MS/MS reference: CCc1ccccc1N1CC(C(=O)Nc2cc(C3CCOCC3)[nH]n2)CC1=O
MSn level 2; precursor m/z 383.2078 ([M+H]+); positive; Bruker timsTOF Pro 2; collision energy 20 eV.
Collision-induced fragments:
ABUNDANT [>30%]: m/z 250.120 / 383.209
LESS ABUNDANT [5-30%]: m/z 134.097 / 216.103
LOW ABUNDANCE [<5%]: m/z 168.114 / 222.125
